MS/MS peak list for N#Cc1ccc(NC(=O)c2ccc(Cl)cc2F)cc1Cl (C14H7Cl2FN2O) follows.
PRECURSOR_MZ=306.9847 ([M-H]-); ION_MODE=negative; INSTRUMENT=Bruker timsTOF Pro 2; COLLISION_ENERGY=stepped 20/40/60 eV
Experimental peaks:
(108.985,398);(113.015,59);(128.991,460);(141.009,61);(176.986,689);(251.001,50);(286.979,106);(306.985,999)
CCS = 164.6
